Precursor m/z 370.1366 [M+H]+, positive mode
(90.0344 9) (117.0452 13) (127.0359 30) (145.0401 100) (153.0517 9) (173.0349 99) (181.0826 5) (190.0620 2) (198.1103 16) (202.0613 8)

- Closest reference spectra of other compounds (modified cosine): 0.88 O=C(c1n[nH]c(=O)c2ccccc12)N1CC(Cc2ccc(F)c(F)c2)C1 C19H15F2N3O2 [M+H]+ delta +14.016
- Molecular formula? C20H17F2N3O2
- Annotate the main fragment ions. 173.0349 C9H5N2O2+, 145.0401 C8H5N2O+, 127.0359 C7H5F2+
- Output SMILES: O=C(c1n[nH]c(=O)c2ccccc12)N1CCCC1Cc1cc(F)ccc1F
- Known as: 4-{2-[(2,5-difluorophenyl)methyl]pyrrolidine-1-carbonyl}-1,2-dihydrophthalazin-1-one
- Instrument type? Bruker timsTOF Pro 2
- Collision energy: 40 eV
- CCS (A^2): 175.2
